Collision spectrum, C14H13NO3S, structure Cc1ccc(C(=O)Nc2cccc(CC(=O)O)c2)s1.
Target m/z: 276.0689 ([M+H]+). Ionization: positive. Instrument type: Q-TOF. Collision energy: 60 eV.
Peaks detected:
M/Z;int [%]
125.006;100
77.039;38
132.045;38
97.011;27
104.050;22
78.034;9
168.082;4
Collision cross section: 160.3
